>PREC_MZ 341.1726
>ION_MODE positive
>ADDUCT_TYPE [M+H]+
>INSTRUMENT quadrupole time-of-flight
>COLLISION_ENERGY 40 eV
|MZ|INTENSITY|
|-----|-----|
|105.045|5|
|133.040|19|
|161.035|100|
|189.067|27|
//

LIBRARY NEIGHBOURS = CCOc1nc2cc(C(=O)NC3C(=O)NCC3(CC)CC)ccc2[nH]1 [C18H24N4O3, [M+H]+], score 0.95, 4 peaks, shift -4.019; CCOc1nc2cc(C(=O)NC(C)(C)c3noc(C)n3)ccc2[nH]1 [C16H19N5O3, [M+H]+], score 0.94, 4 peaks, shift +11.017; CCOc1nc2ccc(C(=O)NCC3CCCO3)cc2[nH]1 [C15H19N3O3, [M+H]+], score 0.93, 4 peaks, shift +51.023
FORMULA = C17H20N6O2
SMILES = c1cc(C(=O)NCc2ccnc(N(C)C)n2)cc2nc(OCC)[nH]c12
